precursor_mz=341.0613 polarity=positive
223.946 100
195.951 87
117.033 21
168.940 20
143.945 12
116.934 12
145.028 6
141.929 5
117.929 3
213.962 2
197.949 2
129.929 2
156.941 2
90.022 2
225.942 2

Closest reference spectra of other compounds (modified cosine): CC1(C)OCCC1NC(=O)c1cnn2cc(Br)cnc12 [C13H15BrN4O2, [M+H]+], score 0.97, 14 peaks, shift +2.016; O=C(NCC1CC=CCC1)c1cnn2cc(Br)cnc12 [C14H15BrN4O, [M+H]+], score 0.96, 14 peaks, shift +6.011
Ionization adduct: [M+H]+
Anyone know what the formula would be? C13H17BrN4O2
In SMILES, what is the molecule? CC(C)(C)C(O)CNC(=O)c1cnn2cc(Br)cnc12
Instrument: Bruker timsTOF Pro 2
Collision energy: 60 eV
Collision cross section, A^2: 170.6
